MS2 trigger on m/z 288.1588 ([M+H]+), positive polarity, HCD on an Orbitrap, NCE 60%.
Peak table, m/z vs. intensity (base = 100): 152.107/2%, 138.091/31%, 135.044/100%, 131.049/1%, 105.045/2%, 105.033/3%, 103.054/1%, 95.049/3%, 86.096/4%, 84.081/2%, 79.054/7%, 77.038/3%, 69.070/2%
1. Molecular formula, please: C17H21NO3
2. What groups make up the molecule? amide; benzene ring; piperidine
3. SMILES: O=C(C=CCCc1ccc2c(c1)OCO2)N1CCCCC1
4. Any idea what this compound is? Piperanine
5. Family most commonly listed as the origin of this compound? Piperaceae
